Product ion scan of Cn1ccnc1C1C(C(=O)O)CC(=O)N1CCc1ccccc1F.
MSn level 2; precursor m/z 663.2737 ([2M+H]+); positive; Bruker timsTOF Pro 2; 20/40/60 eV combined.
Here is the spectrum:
**high** 332.1406 [C17H19FN3O3+]
**mid** 83.0605 [C4H7N2+]; 193.0605 [C9H9N2O3+]
Collision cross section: 243.3
